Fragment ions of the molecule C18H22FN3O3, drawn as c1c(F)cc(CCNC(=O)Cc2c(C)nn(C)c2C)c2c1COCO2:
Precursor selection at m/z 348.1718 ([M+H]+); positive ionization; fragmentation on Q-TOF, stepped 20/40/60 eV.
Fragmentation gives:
strong (>30%): 123.0924 318.1624 [C17H21FN3O2+] 348.1725 [C18H23FN3O3+]
medium (5-30%): 151.0562 [C9H8FO+] 151.0874
weak (<5%): 82.0662 123.0612 [C8H8F+]
